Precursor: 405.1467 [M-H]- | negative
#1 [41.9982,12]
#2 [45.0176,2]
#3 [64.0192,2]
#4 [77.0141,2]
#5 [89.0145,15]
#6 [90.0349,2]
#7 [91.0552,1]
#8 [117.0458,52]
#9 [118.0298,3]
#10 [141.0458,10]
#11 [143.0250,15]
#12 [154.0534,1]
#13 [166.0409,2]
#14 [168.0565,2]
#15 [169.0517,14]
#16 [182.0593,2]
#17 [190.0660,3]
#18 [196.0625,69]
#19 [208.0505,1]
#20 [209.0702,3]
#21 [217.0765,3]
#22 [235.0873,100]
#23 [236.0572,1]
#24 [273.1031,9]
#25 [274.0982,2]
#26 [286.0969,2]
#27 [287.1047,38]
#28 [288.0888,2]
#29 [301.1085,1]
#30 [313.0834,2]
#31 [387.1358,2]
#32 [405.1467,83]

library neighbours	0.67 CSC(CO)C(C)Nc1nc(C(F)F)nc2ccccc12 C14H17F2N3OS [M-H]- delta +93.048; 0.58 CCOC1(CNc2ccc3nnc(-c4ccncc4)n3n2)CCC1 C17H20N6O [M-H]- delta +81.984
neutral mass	406.1542
candidate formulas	C24H18N6O (-0.6 ppm), C14H24F2N8S2 (+1.6 ppm), C13H23FN8O4S (-1.8 ppm), C11H29Cl2N8O2P (+2.9 ppm); 79 CHNOPSFCl formulas within 5 ppm
formula	C24H18N6O
fragments	287.1047 C16H11N6-; 209.0702 C11H7N5-; 196.0625 C10H6N5-; 41.9982 CNO-
diagnostic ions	41.9982 = cyanate
groups	amide, benzene ring, pyridine
smiles	Cc1ccccc1C(=O)Nc1ccc(-c2ccc3nnc(-c4ccccn4)n3n2)cc1
instrument	Orbitrap ID-X, MSn scans merged into one pseudo-MS2
collision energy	stepped or merged NCE 20/40/45/60
